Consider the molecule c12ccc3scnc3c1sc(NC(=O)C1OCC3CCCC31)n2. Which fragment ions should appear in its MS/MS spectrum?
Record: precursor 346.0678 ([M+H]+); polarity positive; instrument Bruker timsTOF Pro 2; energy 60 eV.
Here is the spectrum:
m/z 77.040(67.8) [C6H5+] 79.055(4.9) [C6H7+] 81.071(10.3) [C6H9+] 83.087(3.1) [C6H11+] 91.055(85.0) [C7H7+] 93.071(100.0) [C7H9+] 111.082(28.1) [C7H11O+] 138.967(4.6) 149.017(4.6) 165.980(10.3) 175.021(14.5) 180.990(17.2) 205.985(4.1) [C8H4N3S2+] 206.969(9.9) 208.001(94.1) [C8H6N3S2+] 233.980(9.8) [C9H4N3OS2+]
